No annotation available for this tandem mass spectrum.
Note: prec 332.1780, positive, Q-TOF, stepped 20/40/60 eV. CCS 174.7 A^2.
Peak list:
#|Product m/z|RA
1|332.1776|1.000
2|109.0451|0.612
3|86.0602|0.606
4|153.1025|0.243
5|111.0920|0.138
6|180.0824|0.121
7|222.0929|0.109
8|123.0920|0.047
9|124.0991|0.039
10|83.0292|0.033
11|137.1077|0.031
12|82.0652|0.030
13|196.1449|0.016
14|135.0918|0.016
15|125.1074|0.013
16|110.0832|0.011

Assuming [M+H]+, what neutral mass results? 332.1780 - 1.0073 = 331.1707 Da.
For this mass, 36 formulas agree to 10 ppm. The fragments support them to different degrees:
C15H23F2N3O3 -0.1 ppm, 92%
C18H22FN3O2 +3.4 ppm, 98%
C15H26FN3O2S -6.8 ppm, 92%
C11H19F2N9O +8.0 ppm, 92%
With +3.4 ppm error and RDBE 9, C18H22FN3O2 fits the fragments better than the alternatives.
Consistent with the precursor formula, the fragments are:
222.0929 C12H13FNO2+, loss of C6H10N2
180.0824 C10H11FNO+, loss of C8H12N2O
153.1025 C8H13N2O+, loss of C10H10FNO
123.0920 C7H11N2+, loss of C11H12FNO2
111.0920 C6H11N2+, loss of C12H12FNO2
109.0451 C7H6F+, loss of C11H17N3O2; fluorobenzyl
86.0602 C4H8NO+, loss of C14H15FN2O
Structural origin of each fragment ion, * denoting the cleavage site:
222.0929 *C1COCCN1C(=O)Cc1ccc(F)cc1
180.0824 *CCN(*)C(=O)Cc1ccc(F)cc1
153.1025 *OCC(*)c1c(C)nn(C)c1C
123.0920 *C(*)c1c(C)nn(C)c1C
The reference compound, Cc1nn(C)c(C)c1C1COCCN1C(=O)Cc1ccc(F)cc1, has the formula C18H22FN3O2.
